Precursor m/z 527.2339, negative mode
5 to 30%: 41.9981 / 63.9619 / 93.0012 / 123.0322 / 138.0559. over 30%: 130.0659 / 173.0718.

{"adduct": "[M-H]-", "formula": "C27H36N4O5S", "precursor_ion": "C27H35N4O5S-", "class": "Organoheterocyclic compounds > Indoles and derivatives > Indolecarboxylic acids and derivatives", "smiles": "CCS(=O)(=O)N1CCC(C(C)n2c(C)c(C(=O)NCc3c(OC)cc(C)[nH]c3=O)c3ccccc32)CC1", "instrument": "Orbitrap ID-X", "collision_energy": "60% (normalized)"}
